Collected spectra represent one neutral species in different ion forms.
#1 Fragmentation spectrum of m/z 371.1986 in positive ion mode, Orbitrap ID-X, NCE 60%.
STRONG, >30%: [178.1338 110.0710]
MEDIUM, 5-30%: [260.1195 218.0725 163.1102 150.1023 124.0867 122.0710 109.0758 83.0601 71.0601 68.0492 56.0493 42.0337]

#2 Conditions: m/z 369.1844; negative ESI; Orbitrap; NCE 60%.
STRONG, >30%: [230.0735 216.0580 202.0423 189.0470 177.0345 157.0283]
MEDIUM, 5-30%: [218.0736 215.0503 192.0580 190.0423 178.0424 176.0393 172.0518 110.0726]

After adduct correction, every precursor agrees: 370.1913 from 371.1986 as [M+H]+, 370.1917 from 369.1844 as [M-H]-.
Question: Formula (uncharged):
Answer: C19H23FN6O
Question: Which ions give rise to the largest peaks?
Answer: from the [M-H]- precursor, 230.0735 C12H9FN3O-, 218.0736 C11H9FN3O-, 216.0580 C11H7FN3O-, 202.0423 C10H5FN3O-, 189.0470 C10H6FN2O-
Question: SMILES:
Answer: COc1ccc2c(NC3CCCN(c4cc(C)nn4C)C3)ncnc2c1F
Question: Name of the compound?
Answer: N-[1-(1,3-dimethyl-1H-pyrazol-5-yl)piperidin-3-yl]-8-fluoro-7-methoxyquinazolin-4-amine
